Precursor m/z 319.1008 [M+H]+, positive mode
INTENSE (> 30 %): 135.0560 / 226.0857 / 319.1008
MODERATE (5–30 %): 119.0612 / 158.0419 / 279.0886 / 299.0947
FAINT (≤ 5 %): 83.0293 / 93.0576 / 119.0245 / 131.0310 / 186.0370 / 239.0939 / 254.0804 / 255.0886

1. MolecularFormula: C15H12F2N4O2
2. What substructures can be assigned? pyridine
3. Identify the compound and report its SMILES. Cc1ccc(-c2noc(-c3ccnc(OCC(F)F)c3)n2)cn1
4. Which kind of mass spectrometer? Bruker timsTOF Pro 2
5. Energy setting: 40 eV
6. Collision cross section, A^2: 180.8
